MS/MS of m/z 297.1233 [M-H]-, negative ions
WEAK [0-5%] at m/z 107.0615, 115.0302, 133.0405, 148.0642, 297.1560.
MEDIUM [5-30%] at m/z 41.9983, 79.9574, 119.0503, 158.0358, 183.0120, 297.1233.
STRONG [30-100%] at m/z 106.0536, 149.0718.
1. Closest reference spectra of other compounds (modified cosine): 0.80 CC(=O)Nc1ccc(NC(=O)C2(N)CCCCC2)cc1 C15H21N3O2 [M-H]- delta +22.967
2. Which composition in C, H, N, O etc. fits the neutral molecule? C17H18N2O3
3. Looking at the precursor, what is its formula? C17H17N2O3-
4. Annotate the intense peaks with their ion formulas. 149.0718 C8H9N2O-; 119.0503 C8H7O-; 106.0536 C6H6N2-; 41.9983 CNO-
5. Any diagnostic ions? 41.9983 = cyanate
6. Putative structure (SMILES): CC(=O)Nc1ccc(NC(=O)COCc2ccccc2)cc1
7. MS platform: Orbitrap ID-X, MSn scans merged into one pseudo-MS2
8. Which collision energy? merged NCE 20/40/45/60
